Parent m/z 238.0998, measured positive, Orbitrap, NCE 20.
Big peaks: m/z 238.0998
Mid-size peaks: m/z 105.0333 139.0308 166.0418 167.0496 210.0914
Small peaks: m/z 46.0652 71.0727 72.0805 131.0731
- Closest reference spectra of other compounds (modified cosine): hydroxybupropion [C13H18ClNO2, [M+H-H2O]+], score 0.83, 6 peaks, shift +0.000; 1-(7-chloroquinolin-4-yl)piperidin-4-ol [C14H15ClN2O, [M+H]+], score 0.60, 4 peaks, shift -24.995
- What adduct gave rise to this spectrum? [M+H-H2O]+
- What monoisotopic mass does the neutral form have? 255.1026
- Molecular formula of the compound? C13H18ClNO2
- Rings/DBs: 5
- Molecule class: Organoheterocyclic compounds / Oxazinanes
- What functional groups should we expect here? alcohol, secondary amine, benzene ring, morpholine, aryl chloride
- Structure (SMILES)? CC1NC(C)(C)COC1(O)c1cccc(Cl)c1
- What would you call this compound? Radafaxine
